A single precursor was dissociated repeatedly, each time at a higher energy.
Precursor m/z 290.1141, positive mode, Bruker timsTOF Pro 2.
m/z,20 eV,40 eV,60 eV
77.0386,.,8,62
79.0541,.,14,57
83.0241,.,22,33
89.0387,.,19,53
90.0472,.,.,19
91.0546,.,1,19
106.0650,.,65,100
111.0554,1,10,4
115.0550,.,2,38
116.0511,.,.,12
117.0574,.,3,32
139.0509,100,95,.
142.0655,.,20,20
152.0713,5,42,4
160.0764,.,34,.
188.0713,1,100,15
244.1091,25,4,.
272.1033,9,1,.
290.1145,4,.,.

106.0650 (C7H8N+) becomes the base peak at high energy, while 139.0509 (C6H7N2O2+) holds that role at low energy.
Q: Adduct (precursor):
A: [M+H]+
Q: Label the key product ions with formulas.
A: 244.1091 C13H14N3O2+; 188.0713 C11H10NO2+; 160.0764 C10H10NO+; 152.0713 C8H10NO2+; 142.0655 C10H8N+; 139.0509 C6H7N2O2+; 117.0574 C8H7N+; 116.0511 C8H6N+
Q: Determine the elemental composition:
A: C14H15N3O4
Q: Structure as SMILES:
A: Cc1noc(CCC(=O)Nc2cccc(CC(=O)O)c2)n1
